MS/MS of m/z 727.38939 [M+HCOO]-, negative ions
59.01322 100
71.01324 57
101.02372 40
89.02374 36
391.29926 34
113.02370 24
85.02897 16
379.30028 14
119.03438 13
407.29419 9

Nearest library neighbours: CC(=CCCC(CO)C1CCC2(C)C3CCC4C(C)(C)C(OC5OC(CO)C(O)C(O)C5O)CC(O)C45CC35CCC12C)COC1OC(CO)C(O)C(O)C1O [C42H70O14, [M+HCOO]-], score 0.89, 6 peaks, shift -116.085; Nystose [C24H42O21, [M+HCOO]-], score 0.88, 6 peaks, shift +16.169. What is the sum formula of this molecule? C36H58O12. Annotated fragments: 101.02372 C4H5O3-; 71.01324 C3H3O2-; 59.01322 C2H3O2-. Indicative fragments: 113.02370 = hexuronic-acid or hexose ring fragment; 59.01322 = acetate or sugar cross-ring ion. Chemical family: Lipids and lipid-like molecules / Steroids and steroid derivatives. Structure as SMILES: CC1(C)CCC2(C(=O)O)C(O)CC3(C)C(=CCC4C5(C)CC(O)C(OC6OC(CO)C(O)C(O)C6O)C(CO)(CO)C5CCC43C)C2C1. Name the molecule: 3-O-beta-D-Glucopyranosylplatycodigenin. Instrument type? Orbitrap ID-X. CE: NCE 60.
